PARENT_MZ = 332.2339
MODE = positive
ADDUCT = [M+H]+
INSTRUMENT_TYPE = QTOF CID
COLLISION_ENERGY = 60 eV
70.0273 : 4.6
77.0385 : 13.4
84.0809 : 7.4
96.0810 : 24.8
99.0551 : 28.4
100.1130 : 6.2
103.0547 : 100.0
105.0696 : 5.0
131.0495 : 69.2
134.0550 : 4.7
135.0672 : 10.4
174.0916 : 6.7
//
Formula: C19H29N3O2
Precursor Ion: C19H30N3O2+
Fragments: 131.0495 C9H7O+, 103.0547 C8H7+, 99.0551 C4H7N2O+, 96.0810 C6H10N+, 77.0385 C6H5+
Groups: amide; methoxy; tertiary amine; benzene ring; pyrrolidine
Smiles: C(=O)(CN1CCCC1CN1CCCC1)Nc1cc(C)ccc1OC
Name: N-(2-methoxy-5-methylphenyl)-2-{2-[(pyrrolidin-1-yl)methyl]pyrrolidin-1-yl}acetamide
